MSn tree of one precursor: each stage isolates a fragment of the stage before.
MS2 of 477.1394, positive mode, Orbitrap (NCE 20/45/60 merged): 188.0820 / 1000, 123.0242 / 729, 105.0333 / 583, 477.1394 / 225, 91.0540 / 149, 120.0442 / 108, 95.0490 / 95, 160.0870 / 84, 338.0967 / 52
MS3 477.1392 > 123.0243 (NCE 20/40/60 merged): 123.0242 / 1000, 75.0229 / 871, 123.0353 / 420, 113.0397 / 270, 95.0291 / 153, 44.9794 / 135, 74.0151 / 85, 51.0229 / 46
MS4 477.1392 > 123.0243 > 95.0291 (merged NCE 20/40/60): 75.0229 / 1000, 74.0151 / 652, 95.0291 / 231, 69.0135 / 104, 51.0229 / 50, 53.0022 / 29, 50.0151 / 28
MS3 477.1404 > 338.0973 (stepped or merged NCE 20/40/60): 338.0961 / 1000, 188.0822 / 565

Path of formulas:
C25H22FN4O3S+ -(C18H18N4O2S)-> C7H4FO+ -(CO)-> C6H4F+
The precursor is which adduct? [M+H]+
Molecular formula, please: C25H21FN4O3S
Structure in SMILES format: n1nc(SCC(=O)c2ccccc2)n(-c2ccccc2OC)c1CNC(=O)c1ccccc1F
